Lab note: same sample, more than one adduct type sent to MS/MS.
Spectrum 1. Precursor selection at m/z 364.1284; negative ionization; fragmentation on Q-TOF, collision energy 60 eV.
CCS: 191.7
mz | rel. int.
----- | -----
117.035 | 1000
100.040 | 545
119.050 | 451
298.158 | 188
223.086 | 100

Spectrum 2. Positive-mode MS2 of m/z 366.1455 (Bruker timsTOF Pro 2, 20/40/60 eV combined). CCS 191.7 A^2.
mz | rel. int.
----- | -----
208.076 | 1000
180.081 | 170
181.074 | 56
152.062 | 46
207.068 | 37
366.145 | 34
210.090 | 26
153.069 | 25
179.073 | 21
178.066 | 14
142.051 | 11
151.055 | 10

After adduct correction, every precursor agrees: 365.1357 from 364.1284 as [M-H]-; 365.1382 from 366.1455 as [M+H]+.
- Molecular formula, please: C20H19N3O4
- Peak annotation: from the [M+H]+ precursor, 208.076 C14H10NO+; 207.068 C14H9NO+; 181.074 C12H9N2+; 180.081 C13H10N+
- What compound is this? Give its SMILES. c1ccc(C(NC(=O)CN2CCOCC2=O)c2cc3ccccc3o2)cn1
